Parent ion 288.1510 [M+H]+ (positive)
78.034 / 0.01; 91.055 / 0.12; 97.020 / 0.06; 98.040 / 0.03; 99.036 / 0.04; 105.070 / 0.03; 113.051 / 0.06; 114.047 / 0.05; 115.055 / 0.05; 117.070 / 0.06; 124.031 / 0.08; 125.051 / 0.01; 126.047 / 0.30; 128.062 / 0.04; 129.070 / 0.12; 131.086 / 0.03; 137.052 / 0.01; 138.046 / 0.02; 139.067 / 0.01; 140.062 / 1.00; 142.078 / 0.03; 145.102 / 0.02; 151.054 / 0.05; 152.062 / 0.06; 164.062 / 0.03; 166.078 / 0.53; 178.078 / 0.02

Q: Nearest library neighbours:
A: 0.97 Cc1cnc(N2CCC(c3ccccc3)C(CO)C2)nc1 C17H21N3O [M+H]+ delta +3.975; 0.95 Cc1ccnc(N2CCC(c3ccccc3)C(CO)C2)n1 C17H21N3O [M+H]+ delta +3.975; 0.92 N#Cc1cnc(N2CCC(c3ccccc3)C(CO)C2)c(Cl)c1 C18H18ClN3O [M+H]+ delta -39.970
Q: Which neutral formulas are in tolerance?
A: C8H20ClF2N7 (+0.2 ppm), C16H18FN3O (+1.2 ppm), C18H22ClN (-1.2 ppm), C10H20F3N3O3 (-6.8 ppm); 17 CHNOPSFCl formulas within 10 ppm
Q: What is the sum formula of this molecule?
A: C16H18FN3O
Q: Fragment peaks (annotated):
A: 166.078 C8H9FN3+; 140.062 C6H7FN3+; 129.070 C10H9+; 126.047 C5H5FN3+; 91.055 C7H7+
Q: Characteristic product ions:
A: 91.055 = benzyl/tropylium
Q: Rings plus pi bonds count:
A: 9
Q: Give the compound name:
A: [(3R,4R)-1-(5-fluoropyrimidin-2-yl)-4-phenylpiperidin-3-yl]methanol
Q: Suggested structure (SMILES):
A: OCC1CN(c2ncc(F)cn2)CCC1c1ccccc1
Q: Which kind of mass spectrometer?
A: Bruker timsTOF Pro 2
Q: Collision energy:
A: 40 eV
Q: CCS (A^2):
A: 163.8
